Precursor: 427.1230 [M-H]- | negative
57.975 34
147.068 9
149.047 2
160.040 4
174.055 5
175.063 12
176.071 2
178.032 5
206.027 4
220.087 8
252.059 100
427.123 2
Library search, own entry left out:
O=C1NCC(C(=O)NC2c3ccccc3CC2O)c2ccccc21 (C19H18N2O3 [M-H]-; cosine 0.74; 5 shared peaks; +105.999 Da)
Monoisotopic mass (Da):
428.1307
Formula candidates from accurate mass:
C24H20N4O2S (-1.0 ppm), C17H22F5N2O3P (+3.4 ppm), C11H24F4N6O3S2 (+3.6 ppm), C21H22Cl2N6 (+4.6 ppm); 121 CHNOPSFCl formulas within 5 ppm
Best-fit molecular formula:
C24H20N4O2S
Q: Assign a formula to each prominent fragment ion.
252.059 C14H10N3S-, 220.087 C14H10N3-, 206.027 C10H8NO2S-
Structure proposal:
CC(=O)Nc1ccc(C(=O)CSc2nnc(-c3ccccc3)n2-c2ccccc2)cc1
Chemical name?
N-(4-{[(4,5-diphenyl-4H-1,2,4-triazol-3-yl)sulfanyl]acetyl}phenyl)acetamide
Instrument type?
Orbitrap ID-X
Collision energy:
NCE 45
